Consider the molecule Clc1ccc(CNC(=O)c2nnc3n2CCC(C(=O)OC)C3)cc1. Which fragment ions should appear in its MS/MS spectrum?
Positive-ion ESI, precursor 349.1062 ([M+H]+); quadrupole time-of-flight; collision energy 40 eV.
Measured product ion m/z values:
tall [above 30% of base peak]: 125.0161 [C7H6Cl+] / 182.0934 / 122.0720 [C6H8N3+]. medium [5-30%]: 349.1067 [C16H18ClN4O3+] / 140.0713 / 289.0854 [C14H14ClN4O+] / 150.0669 [C7H8N3O+]. short [below 5%]: 95.0614 / 112.0768 / 108.0455 / 89.0393 [C7H5+].
Collision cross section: 187.7
